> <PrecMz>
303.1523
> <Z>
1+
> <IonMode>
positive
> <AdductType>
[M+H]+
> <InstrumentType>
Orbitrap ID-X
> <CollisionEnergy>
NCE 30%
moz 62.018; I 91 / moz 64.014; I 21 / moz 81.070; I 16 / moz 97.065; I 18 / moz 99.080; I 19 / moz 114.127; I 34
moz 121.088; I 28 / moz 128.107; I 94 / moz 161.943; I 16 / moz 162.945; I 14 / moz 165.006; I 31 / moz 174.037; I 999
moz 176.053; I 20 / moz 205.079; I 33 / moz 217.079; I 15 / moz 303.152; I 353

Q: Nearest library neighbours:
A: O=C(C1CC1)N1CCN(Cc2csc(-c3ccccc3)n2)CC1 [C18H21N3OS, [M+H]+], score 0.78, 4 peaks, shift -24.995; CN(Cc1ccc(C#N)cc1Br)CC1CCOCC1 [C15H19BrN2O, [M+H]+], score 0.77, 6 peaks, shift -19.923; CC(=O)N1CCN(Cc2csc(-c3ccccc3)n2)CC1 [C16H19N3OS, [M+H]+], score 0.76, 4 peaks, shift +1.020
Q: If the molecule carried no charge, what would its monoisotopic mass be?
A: 302.1453
Q: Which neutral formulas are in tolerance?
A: C7H20F2N8OS (+0.5 ppm), C17H22N2OS (-0.9 ppm), C10H19FN8S (+4.2 ppm), C18H23O2P (+4.8 ppm); 16 CHNOPSFCl formulas within 5 ppm
Q: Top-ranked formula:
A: C17H22N2OS
Q: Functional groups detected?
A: tertiary amine, benzene ring, thiazole
Q: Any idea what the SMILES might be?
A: CN(Cc1csc(-c2ccccc2)n1)CC1CCCCO1
